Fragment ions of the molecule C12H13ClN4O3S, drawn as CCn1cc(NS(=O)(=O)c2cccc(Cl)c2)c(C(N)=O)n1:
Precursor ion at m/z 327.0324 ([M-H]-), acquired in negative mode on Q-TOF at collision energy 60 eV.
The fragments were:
MZ | norm. int. | Ion
111.0007 | 94 | C6H4Cl-
126.9954 | 12 | 
135.0666 | 3 | C6H7N4-
174.9629 | 100 | C6H4ClO2S-
CCS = 172.3
